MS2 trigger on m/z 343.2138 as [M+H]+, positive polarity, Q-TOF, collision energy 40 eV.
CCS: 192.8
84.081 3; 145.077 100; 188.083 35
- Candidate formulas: C19H26N4O2 (+2.8 ppm), C15H32ClFN2O3 (-5.9 ppm), C18H30O6 (+6.7 ppm); 33 CHNOPSFCl formulas within 10 ppm
- Which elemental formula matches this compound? C19H26N4O2
- Substructures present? urea; pyridine; piperidine; imidazole
- Connectivity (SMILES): Cc1cccc2nc(CNC(=O)N3CCC(OCC4CC4)CC3)cn12
